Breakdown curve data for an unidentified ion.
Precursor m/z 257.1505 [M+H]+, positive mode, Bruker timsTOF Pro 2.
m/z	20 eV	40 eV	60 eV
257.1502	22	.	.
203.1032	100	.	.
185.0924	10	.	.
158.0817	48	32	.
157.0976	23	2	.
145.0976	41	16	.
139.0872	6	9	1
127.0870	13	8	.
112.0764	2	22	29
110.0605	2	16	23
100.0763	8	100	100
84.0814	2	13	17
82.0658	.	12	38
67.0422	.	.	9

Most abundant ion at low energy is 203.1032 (C8H15N2O4+); at high energy it is 100.0763 (C5H10NO+).
What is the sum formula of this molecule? C12H20N2O4
Structure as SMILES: C(N)(=O)C1(O)CCCN(C(=O)COCC2CC2)C1
